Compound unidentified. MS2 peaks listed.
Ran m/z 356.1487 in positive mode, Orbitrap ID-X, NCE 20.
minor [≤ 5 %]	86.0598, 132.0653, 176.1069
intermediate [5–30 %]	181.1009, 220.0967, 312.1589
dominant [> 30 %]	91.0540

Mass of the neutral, [M+H]+ basis: 356.1487 - 1.0073 = 355.1414 Da
32 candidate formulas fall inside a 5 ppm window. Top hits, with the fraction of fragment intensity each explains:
C10H19F2N7O5 -0.4 ppm, 100%
C18H23F2NO2S -0.9 ppm, 98%
C14H22N5O4P +1.4 ppm, 90%
C20H21NO5 -1.5 ppm, 100%
C11H23FN5O5P -1.9 ppm, 98%
Fragment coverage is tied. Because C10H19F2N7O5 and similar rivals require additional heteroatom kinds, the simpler C20H21NO5 is chosen (-1.5 ppm; RDBE 11).
What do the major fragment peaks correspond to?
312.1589 C19H22NO3+, loss of carbon dioxide (CO2)
220.0967 C12H14NO3+, loss of C8H8O2
132.0653 C5H10NO3+, loss of C15H12O2
91.0540 C7H7+, loss of C13H15NO5; benzyl/tropylium
Taken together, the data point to O=C(OCc1ccccc1)C1CC(O)CN1C(=O)OCc1ccccc1 (C20H21NO5).
The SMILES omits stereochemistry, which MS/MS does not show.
